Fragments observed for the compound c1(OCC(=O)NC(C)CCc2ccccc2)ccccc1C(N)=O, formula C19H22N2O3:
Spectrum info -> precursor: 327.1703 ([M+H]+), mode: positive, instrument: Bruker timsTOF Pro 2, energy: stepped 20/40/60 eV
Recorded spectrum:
65.0387(2.3%) C5H5+
91.0544(100.0%) C7H7+
121.0289(24.6%) C7H5O2+
133.1019(9.2%) C10H13+
150.0559(4.2%) C8H8NO2+
178.0508(37.6%) C9H8NO3+
310.1443(12.8%) C19H20NO3+
327.1712(2.2%) C19H23N2O3+
